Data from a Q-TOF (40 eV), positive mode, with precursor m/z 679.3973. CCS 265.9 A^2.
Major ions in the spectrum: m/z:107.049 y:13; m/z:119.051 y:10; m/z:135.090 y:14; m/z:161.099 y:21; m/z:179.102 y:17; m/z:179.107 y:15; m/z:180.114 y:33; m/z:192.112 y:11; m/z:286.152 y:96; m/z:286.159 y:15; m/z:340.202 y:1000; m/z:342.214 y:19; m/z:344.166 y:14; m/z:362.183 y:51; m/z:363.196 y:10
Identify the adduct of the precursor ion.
[2M+H]+
Mass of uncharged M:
339.1947
Suggest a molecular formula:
C20H25N3O2
Please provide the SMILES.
CC(c1ccncc1)N(C)C(=O)NCc1ccccc1OCC1CC1
